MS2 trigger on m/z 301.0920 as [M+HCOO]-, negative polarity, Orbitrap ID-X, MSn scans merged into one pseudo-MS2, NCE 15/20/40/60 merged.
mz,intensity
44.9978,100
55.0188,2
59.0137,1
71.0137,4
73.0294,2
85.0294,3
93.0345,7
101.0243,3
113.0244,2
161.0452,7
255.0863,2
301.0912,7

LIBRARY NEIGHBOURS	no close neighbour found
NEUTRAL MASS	256.0947
CANDIDATE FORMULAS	C6H17FN6S2 (-0.8 ppm), C9H8N10 (+1.8 ppm), C12H16O6 (-3.5 ppm), C8H12F4N4O (-3.6 ppm); 8 CHNOPSFCl formulas within 5 ppm
FORMULA	C12H16O6
FRAGMENTS	161.0452 C6H9O5-; 101.0243 C4H5O3-; 93.0345 C6H5O-; 85.0294 C4H5O2-; 71.0137 C3H3O2-; 44.9978 CHO2-
RDBE	5
CLASS	Organic oxygen compounds > Organooxygen compounds > Carbohydrates and carbohydrate conjugates
NAME	Phenyl beta-D-glucopyranoside
SMILES	OCC1OC(Oc2ccccc2)C(O)C(O)C1O
